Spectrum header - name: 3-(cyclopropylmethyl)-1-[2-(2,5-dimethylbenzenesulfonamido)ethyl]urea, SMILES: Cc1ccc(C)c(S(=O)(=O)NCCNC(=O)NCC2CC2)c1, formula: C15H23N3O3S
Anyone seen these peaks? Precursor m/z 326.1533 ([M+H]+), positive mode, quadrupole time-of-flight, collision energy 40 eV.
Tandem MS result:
| m/z | rel. int. |
|---|---|
| 77.0390 | 4 |
| 79.0545 | 7 |
| 87.0557 | 3 |
| 91.0546 | 2 |
| 103.0545 | 5 |
| 105.0703 | 100 |
| 125.0423 | 5 |
| 153.0373 | 12 |
| 169.0323 | 10 |
| 212.0743 | 16 |
| 229.1011 | 2 |
Collision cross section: 179.5
